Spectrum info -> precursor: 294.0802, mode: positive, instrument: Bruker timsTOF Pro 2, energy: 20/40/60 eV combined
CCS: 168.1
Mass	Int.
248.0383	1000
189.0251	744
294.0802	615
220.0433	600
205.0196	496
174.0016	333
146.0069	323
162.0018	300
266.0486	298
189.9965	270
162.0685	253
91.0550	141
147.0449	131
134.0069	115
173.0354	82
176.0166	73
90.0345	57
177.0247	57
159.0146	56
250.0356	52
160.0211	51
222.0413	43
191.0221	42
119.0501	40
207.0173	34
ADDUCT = [M+H]+
NEUTRAL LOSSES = C2H6O (ethanol) to 248.0383
FORMULA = C14H15NO4S
SMILES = CCOC(=O)c1nc(-c2ccc(OC)c(OC)c2)cs1
